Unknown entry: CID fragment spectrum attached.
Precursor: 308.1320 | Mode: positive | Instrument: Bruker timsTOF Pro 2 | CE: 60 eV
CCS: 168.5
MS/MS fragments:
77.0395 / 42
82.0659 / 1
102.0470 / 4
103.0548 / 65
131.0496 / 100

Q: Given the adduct [M+H]+, what is the neutral mass? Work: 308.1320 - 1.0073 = 307.1247 Da.
Accurate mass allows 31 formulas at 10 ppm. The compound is C16H21NO3S (+1.7 ppm, 7 rings plus double bonds).
Diagnostic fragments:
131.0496 C9H7O+, loss of C7H15NO2S
103.0548 C8H7+, loss of C8H15NO3S
102.0470 C8H6+, loss of C8H16NO3S
77.0395 C6H5+, loss of C10H17NO3S; phenyl
Fragments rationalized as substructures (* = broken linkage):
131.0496 *Cc1coc2ccccc12
Pretty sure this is CCS(=O)(=O)C1CCN(Cc2coc3ccccc23)CC1 - formula checks out as C16H21NO3S.
